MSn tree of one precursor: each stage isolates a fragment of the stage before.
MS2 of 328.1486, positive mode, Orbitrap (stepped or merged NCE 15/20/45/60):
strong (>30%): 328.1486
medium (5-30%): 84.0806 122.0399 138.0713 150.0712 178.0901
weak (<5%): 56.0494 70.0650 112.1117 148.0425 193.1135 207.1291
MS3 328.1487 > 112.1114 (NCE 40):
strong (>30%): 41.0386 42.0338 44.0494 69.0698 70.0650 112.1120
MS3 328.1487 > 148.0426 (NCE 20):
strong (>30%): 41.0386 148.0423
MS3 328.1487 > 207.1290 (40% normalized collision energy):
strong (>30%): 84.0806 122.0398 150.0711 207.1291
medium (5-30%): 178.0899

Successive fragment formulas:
C15H23FN3O2S+ -(C10H13FN2)-> C5H10NO2S+
C15H23FN3O2S+ -(C3H7NO2S)-> C12H16FN2+
1. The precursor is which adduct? [M+H]+
2. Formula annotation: C15H22FN3O2S
3. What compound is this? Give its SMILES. O=S(=O)(NCCN1CCN(c2ccc(F)cc2)CC1)C1CC1
